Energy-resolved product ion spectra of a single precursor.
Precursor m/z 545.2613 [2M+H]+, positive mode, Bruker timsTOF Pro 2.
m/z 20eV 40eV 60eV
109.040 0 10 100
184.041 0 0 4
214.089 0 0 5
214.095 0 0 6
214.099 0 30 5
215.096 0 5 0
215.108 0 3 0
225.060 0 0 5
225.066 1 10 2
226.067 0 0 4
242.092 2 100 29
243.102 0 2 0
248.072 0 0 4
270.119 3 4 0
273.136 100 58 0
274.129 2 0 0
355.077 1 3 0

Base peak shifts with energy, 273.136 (C14H17N4O2+) first, then 109.040 (C5H5N2O+) at the top of the ramp.
{"fragments": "273.136 C14H17N4O2+; 242.092 C13H12N3O2+; 214.099 C12H12N3O+; 109.040 C5H5N2O+", "formula": "C14H16N4O2", "smiles": "CNC(=O)Cc1ccc(NC(=O)c2cnn(C)c2)cc1", "name": "1-methyl-N-{4-[(methylcarbamoyl)methyl]phenyl}-1H-pyrazole-4-carboxamide"}
